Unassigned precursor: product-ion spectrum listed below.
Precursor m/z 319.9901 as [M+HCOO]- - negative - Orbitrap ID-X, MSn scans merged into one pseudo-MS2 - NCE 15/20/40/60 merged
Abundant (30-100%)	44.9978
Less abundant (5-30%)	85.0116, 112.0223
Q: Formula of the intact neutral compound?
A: C8H10IN3
Q: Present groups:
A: guanidine, benzene ring
Q: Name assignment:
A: Iobenguane
Q: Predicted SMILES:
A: c1(CN=C(N)N)cccc(I)c1
